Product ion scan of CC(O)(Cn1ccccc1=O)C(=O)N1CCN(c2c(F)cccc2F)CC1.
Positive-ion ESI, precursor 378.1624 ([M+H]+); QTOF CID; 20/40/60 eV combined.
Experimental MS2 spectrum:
strong (>30%): 152.071 180.066 [C9H10NO3+]
medium (5-30%): 96.045
weak (<5%): 78.035
Ion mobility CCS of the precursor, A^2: 176.4
